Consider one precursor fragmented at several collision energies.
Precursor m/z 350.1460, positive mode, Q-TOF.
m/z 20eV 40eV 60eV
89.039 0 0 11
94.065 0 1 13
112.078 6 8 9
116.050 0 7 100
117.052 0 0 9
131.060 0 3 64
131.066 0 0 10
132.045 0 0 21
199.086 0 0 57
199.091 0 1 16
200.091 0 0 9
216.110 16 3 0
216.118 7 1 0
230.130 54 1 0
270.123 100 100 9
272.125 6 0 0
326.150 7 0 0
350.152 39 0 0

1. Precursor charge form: [M+Na]+
2. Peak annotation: 199.086 C12H11N2O+; 132.045 C8H6NO+; 131.060 C8H7N2+; 116.050 C8H6N+; 94.065 C6H8N+; 89.039 C7H5+
3. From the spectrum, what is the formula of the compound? C18H21N3O3
4. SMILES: Cn1cccc1CNC(=O)C1CCCN1C(=O)c1ccccc1O
